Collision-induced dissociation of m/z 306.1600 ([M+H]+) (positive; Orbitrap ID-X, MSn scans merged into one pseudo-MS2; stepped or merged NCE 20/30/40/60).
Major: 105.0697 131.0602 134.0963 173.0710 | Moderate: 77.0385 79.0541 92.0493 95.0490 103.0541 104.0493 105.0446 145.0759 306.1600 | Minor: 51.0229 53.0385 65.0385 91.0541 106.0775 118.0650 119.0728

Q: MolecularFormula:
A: C19H19N3O
Q: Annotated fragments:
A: 173.0710 C10H9N2O+; 145.0759 C9H9N2+; 134.0963 C9H12N+; 131.0602 C8H7N2+; 105.0697 C8H9+
Q: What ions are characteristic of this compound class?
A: 77.0385 = phenyl
Q: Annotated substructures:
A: lactam, benzene ring, imidazole
Q: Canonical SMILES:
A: Cc1cccc(N2CC(c3nc4ccccc4[nH]3)CC2=O)c1C
Q: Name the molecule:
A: 4-(1H-benzimidazol-2-yl)-1-(2,3-dimethylphenyl)pyrrolidin-2-one
